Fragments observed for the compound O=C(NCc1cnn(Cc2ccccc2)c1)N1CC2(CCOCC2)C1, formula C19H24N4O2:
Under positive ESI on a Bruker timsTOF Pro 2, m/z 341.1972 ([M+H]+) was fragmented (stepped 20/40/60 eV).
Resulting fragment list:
91.055 ... 100% <C7H7+>
341.198 ... 54% <C19H25N4O2+>
159.092 ... 21% <C10H11N2+>
261.161 ... 14%
154.087 ... 5% <C8H12NO2+>
171.092 ... 4% <C11H11N2+>
183.113 ... 3% <C9H15N2O2+>
218.155 ... 2%
CCS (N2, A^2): 193.8
